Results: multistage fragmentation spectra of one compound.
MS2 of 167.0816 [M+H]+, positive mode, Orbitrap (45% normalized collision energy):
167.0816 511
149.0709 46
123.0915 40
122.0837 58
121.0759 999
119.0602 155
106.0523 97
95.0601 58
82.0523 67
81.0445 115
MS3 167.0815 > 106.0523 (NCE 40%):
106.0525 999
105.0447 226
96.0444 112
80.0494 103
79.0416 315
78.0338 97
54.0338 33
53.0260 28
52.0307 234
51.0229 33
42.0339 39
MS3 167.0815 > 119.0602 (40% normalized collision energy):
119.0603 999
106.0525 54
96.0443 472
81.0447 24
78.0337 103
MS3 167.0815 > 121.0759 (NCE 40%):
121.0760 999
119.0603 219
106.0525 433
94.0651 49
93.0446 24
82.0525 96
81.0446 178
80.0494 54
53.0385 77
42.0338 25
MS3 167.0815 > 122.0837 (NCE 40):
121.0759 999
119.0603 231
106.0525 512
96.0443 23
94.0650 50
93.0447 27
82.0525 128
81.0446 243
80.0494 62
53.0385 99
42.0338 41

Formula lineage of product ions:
C8H11N2O2+ -(C2H5O2)-> C6H6N2+
C8H11N2O2+ -(CH4O2)-> C7H7N2+
C8H11N2O2+ -(CH2O2)-> C7H9N2+
C8H11N2O2+ -(CHO2)-> C7H10N2+
Question: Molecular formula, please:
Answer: C8H10N2O2
Question: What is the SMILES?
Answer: O=C(O)C1CCn2ccnc2C1
